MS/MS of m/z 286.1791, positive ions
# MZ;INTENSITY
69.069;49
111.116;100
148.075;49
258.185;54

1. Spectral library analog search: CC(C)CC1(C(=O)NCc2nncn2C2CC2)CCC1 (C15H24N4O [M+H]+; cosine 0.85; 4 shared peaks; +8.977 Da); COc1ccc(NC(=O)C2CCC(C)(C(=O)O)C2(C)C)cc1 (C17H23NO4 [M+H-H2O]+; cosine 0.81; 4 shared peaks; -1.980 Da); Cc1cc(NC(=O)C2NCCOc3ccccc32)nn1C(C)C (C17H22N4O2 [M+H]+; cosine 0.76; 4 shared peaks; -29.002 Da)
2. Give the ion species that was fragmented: [M+H-H2O]+
3. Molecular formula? C18H25NO3
4. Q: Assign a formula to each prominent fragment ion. 258.185 C17H24NO+, 148.075 C9H10NO+, 111.116 C8H15+, 69.069 C5H9+
5. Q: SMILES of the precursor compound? Cc1ccc(NC(=O)C2CCC(C)(C(=O)O)C2(C)C)cc1C
6. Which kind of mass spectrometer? Orbitrap ID-X
7. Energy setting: NCE 30%
